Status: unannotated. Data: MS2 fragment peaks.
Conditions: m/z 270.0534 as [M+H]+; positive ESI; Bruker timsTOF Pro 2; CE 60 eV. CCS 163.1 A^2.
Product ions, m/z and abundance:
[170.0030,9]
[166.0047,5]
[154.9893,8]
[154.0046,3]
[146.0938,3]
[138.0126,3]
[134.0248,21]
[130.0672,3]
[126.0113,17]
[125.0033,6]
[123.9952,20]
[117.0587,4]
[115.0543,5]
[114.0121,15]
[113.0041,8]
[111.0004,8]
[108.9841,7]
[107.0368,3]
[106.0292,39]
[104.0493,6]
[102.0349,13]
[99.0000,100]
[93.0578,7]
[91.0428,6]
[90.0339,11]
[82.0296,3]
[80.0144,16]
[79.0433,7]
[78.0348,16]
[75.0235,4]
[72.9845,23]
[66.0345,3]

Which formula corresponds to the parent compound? C12H12ClNO4. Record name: 2-chloro-5-(oxolane-3-amido)benzoic acid. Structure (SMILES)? O=C(O)c1cc(NC(=O)C2CCOC2)ccc1Cl.
